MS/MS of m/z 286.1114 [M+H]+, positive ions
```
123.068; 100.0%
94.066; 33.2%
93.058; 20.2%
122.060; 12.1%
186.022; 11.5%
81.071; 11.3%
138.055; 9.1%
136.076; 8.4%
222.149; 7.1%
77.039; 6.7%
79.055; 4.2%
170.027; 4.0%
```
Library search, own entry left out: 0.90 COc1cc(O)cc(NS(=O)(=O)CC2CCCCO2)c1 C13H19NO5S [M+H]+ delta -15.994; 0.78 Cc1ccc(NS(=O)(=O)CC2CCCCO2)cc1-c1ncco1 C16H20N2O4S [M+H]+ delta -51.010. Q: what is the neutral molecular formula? C13H19NO4S. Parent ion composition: C13H20NO4S+. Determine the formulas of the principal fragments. 186.022 C7H8NO3S+; 123.068 C7H9NO+; 122.060 C7H8NO+; 94.066 C6H8N+; 93.058 C6H7N+. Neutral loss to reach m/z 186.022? C6H12O. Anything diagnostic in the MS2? 77.039 = phenyl. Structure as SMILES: COc1cccc(NS(=O)(=O)CC2CCCCO2)c1. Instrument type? Bruker timsTOF Pro 2. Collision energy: 20/40/60 eV combined. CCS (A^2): 163.0.
